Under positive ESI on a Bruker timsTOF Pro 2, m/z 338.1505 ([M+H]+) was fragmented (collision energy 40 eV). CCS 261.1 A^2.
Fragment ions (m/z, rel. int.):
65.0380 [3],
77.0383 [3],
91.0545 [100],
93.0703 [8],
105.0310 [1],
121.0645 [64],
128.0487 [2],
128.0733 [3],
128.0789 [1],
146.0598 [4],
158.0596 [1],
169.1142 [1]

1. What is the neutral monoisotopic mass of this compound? 337.1426
2. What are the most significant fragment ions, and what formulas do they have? 121.0645 C8H9O+, 93.0703 C7H9+, 91.0545 C7H7+
3. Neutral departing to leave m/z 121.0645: C11H11N3O2
4. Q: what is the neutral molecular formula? C19H19N3O3
5. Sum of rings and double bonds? 12
6. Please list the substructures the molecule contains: methoxy, urea, benzene ring
7. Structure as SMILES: COc1ccccc1CNC(=O)NCc1cc(-c2ccccc2)on1
